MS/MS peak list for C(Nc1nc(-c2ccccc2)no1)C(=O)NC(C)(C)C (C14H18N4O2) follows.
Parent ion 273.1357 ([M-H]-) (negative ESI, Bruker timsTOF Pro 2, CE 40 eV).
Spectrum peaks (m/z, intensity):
273.1363 / 5 (C14H17N4O2-)
172.0512 / 51 (C9H6N3O-)
160.0516 / 67 (C8H6N3O-)
159.0440 / 4
155.0819 / 8
154.0986 / 100
142.0992 / 3
127.0883 / 5 (C6H11N2O-)
117.0466 / 50 (C7H5N2-)
98.0357 / 69 (C3H4N3O-)
CCS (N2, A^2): 173.6
